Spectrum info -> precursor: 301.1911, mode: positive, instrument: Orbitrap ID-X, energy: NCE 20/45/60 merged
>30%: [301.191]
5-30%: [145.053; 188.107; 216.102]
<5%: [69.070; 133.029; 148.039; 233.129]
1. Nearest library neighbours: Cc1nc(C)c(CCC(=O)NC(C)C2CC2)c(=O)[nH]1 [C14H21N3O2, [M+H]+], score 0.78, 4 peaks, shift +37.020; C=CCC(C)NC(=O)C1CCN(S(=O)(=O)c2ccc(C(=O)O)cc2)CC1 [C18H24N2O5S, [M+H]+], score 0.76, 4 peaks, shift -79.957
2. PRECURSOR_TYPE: [M+H]+
3. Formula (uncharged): C18H24N2O2
